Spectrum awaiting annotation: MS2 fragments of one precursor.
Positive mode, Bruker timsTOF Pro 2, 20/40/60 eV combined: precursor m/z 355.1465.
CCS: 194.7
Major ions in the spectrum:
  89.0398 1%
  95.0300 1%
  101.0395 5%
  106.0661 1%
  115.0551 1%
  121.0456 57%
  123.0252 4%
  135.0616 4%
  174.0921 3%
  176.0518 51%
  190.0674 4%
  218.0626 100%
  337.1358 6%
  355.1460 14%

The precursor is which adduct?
[M+H]+
Which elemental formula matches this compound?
C20H19FN2O3
Substructure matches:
amide; methoxy; benzene ring; aryl fluoride
In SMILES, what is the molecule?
COCc1ccc(NC(=O)CCc2ncc(-c3ccc(F)cc3)o2)cc1
